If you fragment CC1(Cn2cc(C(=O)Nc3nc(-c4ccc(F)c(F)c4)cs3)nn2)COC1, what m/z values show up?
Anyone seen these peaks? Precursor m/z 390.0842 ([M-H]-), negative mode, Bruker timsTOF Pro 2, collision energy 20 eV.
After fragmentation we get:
[210.007, 53]
[211.015, 1000] = C9H5F2N2S-
[235.015, 172]
[304.072, 78]
[334.082, 22]
[362.077, 68]
[390.084, 131] = C17H14F2N5O2S-
CCS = 199.7
